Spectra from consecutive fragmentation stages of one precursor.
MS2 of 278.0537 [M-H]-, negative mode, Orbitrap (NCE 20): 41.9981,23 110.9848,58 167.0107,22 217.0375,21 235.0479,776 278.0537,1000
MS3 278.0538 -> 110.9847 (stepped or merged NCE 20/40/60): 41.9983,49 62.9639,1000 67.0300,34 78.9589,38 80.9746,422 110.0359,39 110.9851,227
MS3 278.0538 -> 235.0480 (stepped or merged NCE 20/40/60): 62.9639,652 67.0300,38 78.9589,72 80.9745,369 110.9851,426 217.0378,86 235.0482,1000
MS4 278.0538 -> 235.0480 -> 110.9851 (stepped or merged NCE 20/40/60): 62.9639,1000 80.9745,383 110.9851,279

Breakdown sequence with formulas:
C8H13N3O6P- -(C7H9N3O2)-> CH4O4P-
C8H13N3O6P- -(CHNO)-> C7H12N2O5P- -(C6H8N2O)-> CH4O4P-
Formula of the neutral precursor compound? C8H14N3O6P. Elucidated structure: OCC(Cn1ccc(N)nc1=O)OCP(=O)(O)O. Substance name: Cidofovir.
